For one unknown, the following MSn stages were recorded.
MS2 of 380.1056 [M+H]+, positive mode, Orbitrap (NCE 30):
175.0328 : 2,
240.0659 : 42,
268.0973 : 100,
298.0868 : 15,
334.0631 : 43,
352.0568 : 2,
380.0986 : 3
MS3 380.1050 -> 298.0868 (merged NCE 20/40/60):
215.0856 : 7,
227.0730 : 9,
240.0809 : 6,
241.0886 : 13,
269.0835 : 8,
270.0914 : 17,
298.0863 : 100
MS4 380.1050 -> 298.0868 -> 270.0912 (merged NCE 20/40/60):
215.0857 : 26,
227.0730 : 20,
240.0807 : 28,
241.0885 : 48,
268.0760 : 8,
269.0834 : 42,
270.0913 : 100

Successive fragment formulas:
C22H19ClNO3+ -(C2H7ClO)-> C20H12NO2+ -(CO)-> C19H12NO+
Neutral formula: C22H18ClNO3
Output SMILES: CCOC(=O)C1=C(C)NC2=C(C(=O)c3ccccc32)C1c1cccc(Cl)c1
